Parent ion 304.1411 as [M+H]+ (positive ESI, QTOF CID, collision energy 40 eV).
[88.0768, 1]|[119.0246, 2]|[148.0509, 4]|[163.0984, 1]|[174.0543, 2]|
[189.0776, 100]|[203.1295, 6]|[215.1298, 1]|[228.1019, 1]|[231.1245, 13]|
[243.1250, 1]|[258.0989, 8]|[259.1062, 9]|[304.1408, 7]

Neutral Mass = 303.1331
Candidate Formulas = C14H17N5O3 (+2.3 ppm), C10H22FNO8 (+2.9 ppm), C14H17F4N3 (-6.7 ppm), C14H20ClF2N3 (+8.1 ppm); 29 CHNOPSFCl formulas within 10 ppm
Formula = C14H17N5O3
Groups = lactone; urea; pyridine; pyrazole
Smiles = Cc1nn(C)c2ncc(NC(=O)NC3(C)CCOC3=O)cc12
